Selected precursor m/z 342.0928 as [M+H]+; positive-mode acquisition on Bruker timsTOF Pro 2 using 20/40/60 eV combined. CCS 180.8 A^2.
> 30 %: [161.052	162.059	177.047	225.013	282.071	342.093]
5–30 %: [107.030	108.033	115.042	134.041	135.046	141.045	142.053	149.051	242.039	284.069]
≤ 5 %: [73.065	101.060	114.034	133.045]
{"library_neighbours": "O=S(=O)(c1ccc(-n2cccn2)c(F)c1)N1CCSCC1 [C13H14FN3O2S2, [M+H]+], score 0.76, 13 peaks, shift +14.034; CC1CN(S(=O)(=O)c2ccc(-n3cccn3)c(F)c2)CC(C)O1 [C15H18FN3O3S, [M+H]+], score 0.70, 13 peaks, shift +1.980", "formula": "C14H16FN3O4S", "fragments": "282.071 C12H13FN3O2S+; 225.013 C9H6FN2O2S+; 161.052 C9H6FN2+", "smiles": "COC(=O)C(C)(C)NS(=O)(=O)c1ccc(-n2cccn2)c(F)c1", "name": "methyl 2-[3-fluoro-4-(1H-pyrazol-1-yl)benzenesulfonamido]-2-methylpropanoate"}
